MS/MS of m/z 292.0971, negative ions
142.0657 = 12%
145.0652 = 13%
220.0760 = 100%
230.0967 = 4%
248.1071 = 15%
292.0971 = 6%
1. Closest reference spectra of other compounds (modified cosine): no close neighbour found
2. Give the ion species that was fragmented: [M-H]-
3. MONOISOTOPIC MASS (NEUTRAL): 293.1052
4. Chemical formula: C18H15NO3
5. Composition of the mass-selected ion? C18H14NO3-
6. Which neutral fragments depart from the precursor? CO2 (carbon dioxide) to 248.1071
7. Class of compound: Oxazoles
8. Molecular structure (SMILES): O=C(O)CCc1nc(-c2ccccc2)c(-c2ccccc2)o1
9. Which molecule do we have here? oxaprozin
10. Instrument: Orbitrap ID-X
11. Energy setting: 30% (normalized)
